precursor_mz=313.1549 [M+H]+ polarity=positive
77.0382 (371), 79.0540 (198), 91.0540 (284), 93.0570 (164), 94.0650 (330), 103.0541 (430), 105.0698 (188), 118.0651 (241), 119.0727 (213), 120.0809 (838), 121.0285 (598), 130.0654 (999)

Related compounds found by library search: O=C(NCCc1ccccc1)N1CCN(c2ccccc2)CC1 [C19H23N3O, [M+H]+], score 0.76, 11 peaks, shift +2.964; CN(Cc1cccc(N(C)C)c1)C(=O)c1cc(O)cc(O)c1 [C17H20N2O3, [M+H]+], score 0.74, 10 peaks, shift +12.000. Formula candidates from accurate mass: C10H22ClFN6O2 (-0.2 ppm), C18H20N2O3 (+0.7 ppm), C10H25ClN6OS (-7.3 ppm); 38 CHNOPSFCl formulas within 10 ppm. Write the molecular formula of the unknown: C18H20N2O3. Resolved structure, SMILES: CCc1ccccc1NC(=O)CCOc1ccccc1C(N)=O. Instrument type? Bruker timsTOF Pro 2. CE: 60 eV. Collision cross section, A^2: 174.1.
